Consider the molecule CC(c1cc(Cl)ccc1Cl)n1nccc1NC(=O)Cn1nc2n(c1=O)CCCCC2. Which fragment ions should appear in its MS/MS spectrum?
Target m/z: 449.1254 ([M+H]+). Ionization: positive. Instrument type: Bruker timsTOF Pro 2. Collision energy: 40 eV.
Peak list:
Strong, >30% at m/z 166.098 [C8H12N3O+].
Medium, 5-30% at m/z 172.993 [C8H7Cl2+] / 154.098 [C7H12N3O+].
Weak, <5% at m/z 277.141 [C12H17N6O2+] / 194.093 / 137.016 [C8H6Cl+] / 96.082.
CCS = 204.7
